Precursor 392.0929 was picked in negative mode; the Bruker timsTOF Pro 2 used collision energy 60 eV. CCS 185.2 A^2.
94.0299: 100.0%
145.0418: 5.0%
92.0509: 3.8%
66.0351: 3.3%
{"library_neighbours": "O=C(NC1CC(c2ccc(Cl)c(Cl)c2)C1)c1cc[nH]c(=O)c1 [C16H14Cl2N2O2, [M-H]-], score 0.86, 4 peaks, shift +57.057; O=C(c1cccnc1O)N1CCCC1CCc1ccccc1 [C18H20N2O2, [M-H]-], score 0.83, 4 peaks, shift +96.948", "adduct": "[M+HCOO]-", "formula": "C16H17N3O4S", "name": "3-{[3-(pyridin-3-yloxy)pyrrolidin-1-yl]sulfonyl}benzamide", "smiles": "c1ccc(S(=O)(=O)N2CCC(Oc3cccnc3)C2)cc1C(N)=O"}
